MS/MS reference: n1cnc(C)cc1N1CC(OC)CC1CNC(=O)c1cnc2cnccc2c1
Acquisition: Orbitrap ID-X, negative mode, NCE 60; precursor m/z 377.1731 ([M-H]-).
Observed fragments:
129.045 (100, C8H5N2-), 108.056 (52, C5H6N3-), 41.998 (17, CNO-), 134.072 (7, C7H8N3-), 173.036 (7)
